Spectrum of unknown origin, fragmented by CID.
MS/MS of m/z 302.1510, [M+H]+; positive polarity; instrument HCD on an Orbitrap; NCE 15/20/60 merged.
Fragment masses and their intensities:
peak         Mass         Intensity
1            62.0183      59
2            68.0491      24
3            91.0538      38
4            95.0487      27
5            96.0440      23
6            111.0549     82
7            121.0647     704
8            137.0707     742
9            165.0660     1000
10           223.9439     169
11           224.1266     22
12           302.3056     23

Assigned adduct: [M+H]+. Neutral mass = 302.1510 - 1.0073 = 301.1437 Da.
Candidate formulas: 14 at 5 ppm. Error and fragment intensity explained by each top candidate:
C13H20FN3O4 -0.2 ppm, 92%
C9H19N9OS +1.3 ppm, 93%
C16H19N3O3 +3.6 ppm, 92%
C8H24ClN7OS -4.8 ppm, 37%
Parsimony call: C16H19N3O3 (+3.6 ppm, RDBE 9) beats C9H19N9OS, which covers the fragments equally but needs more heteroatom kinds.
Assign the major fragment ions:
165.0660 C8H9N2O2+, loss of C8H11NO
137.0707 C7H9N2O+, loss of C9H11NO2
121.0647 C8H9O+, loss of C8H11N3O2; methoxybenzyl
111.0549 C5H7N2O+, loss of C11H13NO2
91.0538 C7H7+, loss of C9H13N3O3; benzyl/tropylium
Likely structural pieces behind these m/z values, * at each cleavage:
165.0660 *C(=O)C(C)n1nc(C)ccc1=O
137.0707 *C(C)n1nc(C)ccc1=O
121.0647 *Cc1ccc(OC)cc1
111.0549 *n1nc(C)ccc1=O
Everything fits COc1ccc(CNC(=O)C(C)n2nc(C)ccc2=O)cc1, a C16H19N3O3 molecule.
